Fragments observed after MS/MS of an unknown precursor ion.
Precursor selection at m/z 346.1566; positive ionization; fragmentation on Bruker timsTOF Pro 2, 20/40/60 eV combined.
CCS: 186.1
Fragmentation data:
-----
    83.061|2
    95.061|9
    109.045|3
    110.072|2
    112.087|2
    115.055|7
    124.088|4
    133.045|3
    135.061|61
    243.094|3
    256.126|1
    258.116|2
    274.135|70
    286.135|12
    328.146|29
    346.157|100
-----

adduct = [M+H]+
neutral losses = H2O (water) to 328.146, C2H4O2 (acetic acid) to 286.135
formula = C18H20FN3O3
smiles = Cc1nn(CCC(=O)O)c(C)c1NC(=O)C1CCc2cc(F)ccc21
